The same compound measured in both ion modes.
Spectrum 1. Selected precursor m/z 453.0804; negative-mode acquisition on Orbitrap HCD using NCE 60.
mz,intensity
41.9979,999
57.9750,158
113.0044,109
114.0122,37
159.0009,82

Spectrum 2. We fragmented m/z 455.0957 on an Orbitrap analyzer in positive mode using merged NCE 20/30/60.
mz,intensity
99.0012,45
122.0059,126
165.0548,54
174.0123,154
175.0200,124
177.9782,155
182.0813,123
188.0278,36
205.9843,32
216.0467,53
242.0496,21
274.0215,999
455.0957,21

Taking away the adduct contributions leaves 454.0877 from 453.0804 as [M-H]-, 454.0884 from 455.0957 as [M+H]+.
- Which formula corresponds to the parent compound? C20H18N6O3S2
- What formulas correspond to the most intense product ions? from the [M-H]- precursor, 41.9979 CNO-
- Structure, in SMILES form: COc1cccc(OC)c1C(=O)NC(=S)Nc1cccc(-c2nn3c(C)nnc3s2)c1
